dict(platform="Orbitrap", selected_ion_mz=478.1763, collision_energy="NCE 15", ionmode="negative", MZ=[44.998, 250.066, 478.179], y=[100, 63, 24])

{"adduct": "[M+HCOO]-", "neutral_mass": "433.1784", "candidate_formulas": "C20H27N5O4S (-0.6 ppm), C11H29FN9O4PS (-0.9 ppm), C15H34Cl2N5O3P (+1.1 ppm), C13H33ClN7O3PS (-2.5 ppm); 79 CHNOPSFCl formulas within 5 ppm", "formula": "C20H27N5O4S", "name": "1-{3-[5-(PYRROLIDINE-1-SULFONYL)-1H-1,3-BENZODIAZOL-1-YL]PROPANOYL}PIPERIDINE-4-CARBOXAMIDE", "smiles": "NC(=O)C1CCN(C(=O)CCn2cnc3cc(S(=O)(=O)N4CCCC4)ccc32)CC1"}
